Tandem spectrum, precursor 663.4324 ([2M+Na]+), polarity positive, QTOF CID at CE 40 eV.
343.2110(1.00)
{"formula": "C17H28N4O2", "fragments": "343.2110 C17H28N4NaO2+"}
